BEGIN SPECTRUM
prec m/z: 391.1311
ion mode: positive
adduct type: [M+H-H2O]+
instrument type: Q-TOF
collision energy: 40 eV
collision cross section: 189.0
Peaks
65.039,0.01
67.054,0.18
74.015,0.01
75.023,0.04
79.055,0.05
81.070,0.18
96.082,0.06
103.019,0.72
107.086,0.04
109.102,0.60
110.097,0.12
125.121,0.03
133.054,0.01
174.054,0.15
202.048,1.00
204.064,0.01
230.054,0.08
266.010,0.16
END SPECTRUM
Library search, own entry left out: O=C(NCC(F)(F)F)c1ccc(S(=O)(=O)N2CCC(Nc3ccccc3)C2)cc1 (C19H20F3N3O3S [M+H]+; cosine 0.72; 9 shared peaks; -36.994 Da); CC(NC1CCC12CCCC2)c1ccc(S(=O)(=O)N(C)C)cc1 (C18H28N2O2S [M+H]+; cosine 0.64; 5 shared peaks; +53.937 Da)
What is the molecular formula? C17H23F3N2O4S
Determine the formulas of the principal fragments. 266.010 C9H7F3NO3S+, 202.048 C9H7F3NO+, 174.054 C8H7F3N+, 110.097 C7H12N+, 109.102 C8H13+, 96.082 C6H10N+, 81.070 C6H9+, 67.054 C5H7+
Assigned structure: c1(S(=O)(=O)NCC2(C(O)C(C)C)CC2)ccc(C(=O)NCC(F)(F)F)cc1
